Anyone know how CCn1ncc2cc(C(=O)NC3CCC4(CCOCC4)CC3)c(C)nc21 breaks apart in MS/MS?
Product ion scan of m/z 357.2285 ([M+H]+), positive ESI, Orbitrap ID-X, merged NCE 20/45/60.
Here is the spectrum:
mz 67.0539 abundance 11 ion C5H7+
mz 132.0553 abundance 14 ion C7H6N3+
mz 134.0709 abundance 17 ion C7H8N3+
mz 160.0501 abundance 14 ion C8H6N3O+
mz 160.0866 abundance 28 ion C9H10N3+
mz 162.1023 abundance 10 ion C9H12N3+
mz 170.0835 abundance 9
mz 188.0817 abundance 100 ion C10H10N3O+
mz 190.0973 abundance 8 ion C10H12N3O+
mz 205.1083 abundance 24 ion C10H13N4O+
mz 357.2282 abundance 44 ion C20H29N4O2+
